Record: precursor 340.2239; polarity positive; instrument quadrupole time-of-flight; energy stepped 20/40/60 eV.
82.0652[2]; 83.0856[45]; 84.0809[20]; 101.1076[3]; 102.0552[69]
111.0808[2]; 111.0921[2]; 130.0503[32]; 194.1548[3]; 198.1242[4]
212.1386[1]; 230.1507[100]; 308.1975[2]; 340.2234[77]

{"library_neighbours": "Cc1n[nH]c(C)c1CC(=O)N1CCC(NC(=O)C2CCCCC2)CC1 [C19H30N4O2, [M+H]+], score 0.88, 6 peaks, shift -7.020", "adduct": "[M+H]+", "formula": "C17H29N3O4", "fragments": "230.1507 C10H20N3O3+, 198.1242 C9H16N3O2+, 194.1548 C12H20NO+, 130.0503 C5H8NO3+, 102.0552 C4H8NO2+, 101.1076 C5H13N2+, 84.0809 C5H10N+, 83.0856 C6H11+", "groups": "amide, methoxy, carbamate, piperidine", "smiles": "COC(=O)N(C)CC(=O)NC1CCN(C(=O)C2CCCCC2)CC1"}
